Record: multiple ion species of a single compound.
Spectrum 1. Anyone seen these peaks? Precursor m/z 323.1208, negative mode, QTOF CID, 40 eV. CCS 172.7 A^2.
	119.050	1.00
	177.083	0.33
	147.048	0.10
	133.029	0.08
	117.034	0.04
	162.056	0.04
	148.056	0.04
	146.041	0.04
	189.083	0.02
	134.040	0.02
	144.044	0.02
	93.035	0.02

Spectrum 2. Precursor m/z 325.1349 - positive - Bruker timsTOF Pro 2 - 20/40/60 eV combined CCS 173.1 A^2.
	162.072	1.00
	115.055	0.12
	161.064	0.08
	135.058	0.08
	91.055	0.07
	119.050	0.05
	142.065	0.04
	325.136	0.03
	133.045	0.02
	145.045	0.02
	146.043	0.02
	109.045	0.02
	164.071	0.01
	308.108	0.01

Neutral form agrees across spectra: 324.1281 from 323.1208 as [M-H]-, 324.1276 from 325.1349 as [M+H]+.
FORMULA	C19H17FN2O2
FRAGMENTS	from the [M-H]- precursor, 177.083 C10H10FN2-, 147.048 C9H6FN-, 133.029 C8H5O2-, 119.050 C8H7O-, 117.034 C8H5O-
SMILES	O=C(NCCc1c[nH]c2cc(F)ccc12)C1COc2ccccc21
NAME	N-[2-(6-fluoro-1H-indol-3-yl)ethyl]-2,3-dihydro-1-benzofuran-3-carboxamide
